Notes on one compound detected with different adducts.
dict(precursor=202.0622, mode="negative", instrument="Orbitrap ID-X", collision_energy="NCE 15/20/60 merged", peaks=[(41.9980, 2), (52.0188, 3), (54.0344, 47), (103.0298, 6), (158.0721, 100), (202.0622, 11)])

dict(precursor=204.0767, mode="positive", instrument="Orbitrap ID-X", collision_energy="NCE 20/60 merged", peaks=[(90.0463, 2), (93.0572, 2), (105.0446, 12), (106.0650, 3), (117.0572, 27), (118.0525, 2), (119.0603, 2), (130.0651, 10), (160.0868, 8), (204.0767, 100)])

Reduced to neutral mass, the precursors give 203.0695 from 202.0622 as [M-H]-; 203.0694 from 204.0767 as [M+H]+.
Q: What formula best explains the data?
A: C10H9N3O2
Q: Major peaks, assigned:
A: from the [M-H]- precursor, 158.0721 C9H8N3-
Q: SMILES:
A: Cn1nc(-c2ccncc2)cc1C(=O)O
